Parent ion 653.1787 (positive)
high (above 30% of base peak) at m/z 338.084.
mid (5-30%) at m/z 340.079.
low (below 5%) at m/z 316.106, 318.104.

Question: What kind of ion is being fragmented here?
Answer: [2M+Na]+
Question: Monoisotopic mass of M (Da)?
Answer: 315.0941
Question: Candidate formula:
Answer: C14H18FNO4S
Question: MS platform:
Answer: Bruker timsTOF Pro 2
Question: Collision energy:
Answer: 20 eV
Question: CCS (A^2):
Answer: 245.3
